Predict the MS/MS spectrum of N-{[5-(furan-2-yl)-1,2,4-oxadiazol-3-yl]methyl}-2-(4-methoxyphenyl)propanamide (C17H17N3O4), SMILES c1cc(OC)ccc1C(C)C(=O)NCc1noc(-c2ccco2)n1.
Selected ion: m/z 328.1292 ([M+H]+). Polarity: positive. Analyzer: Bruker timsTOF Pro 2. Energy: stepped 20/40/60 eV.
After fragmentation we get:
77.039 7 C6H5+
79.055 8 C6H7+
91.055 3 C7H7+
103.055 9 C8H7+
105.071 22 C8H9+
120.058 6
135.081 100 C9H11O+
166.062 9 C7H8N3O2+
Collision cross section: 178.9
